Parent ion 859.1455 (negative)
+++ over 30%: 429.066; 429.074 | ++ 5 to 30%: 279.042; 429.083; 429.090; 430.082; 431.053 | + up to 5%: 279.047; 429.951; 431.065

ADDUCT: [2M-H]-
NEUTRAL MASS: 430.0769
FORMULA: C19H18N4O4S2
INSTRUMENT: Bruker timsTOF Pro 2
COLLISION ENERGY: 40 eV
CCS: 275.4
